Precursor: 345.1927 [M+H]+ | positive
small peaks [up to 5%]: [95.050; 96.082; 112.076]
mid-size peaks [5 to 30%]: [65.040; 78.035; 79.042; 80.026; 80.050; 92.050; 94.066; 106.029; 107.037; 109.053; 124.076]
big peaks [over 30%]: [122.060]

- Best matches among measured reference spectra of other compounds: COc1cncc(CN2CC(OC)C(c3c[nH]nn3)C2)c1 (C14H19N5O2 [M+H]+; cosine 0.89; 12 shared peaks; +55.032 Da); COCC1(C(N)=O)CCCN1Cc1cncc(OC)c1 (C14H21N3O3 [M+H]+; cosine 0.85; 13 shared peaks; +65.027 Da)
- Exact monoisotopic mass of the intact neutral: 344.1848
- Predicted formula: C18H24N4O3
- Assign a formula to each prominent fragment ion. 124.076 C7H10NO+, 122.060 C7H8NO+, 92.050 C6H6N+, 80.050 C5H6N+, 78.035 C5H4N+
- Suggested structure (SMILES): COc1cncc(CN2CCCC(O)(Cc3nc(C4CC4)no3)C2)c1
- MS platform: Bruker timsTOF Pro 2
- CE: 60 eV
- CCS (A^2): 182.2
